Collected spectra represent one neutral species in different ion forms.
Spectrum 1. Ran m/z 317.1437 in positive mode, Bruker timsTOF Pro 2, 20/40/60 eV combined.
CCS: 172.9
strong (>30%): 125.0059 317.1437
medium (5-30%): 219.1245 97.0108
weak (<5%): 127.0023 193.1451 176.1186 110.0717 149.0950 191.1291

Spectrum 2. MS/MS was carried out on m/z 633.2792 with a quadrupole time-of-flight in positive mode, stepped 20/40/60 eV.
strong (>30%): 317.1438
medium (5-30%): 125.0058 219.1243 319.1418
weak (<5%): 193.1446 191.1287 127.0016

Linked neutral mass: 316.1364 from 317.1437 as [M+H]+; 316.1360 from 633.2792 as [2M+H]+
FORMULA: C16H20N4OS
FRAGMENTS: from the [2M+H]+ precursor, 317.1438 C16H21N4OS+, 219.1243 C11H15N4O+, 125.0058 C6H5OS+
SMILES: Cc1ccsc1C(=O)N1CCC(c2nnc3n2CCC3)CC1
NAME: 1-(3-methylthiophene-2-carbonyl)-4-{5H,6H,7H-pyrrolo[2,1-c][1,2,4]triazol-3-yl}piperidine
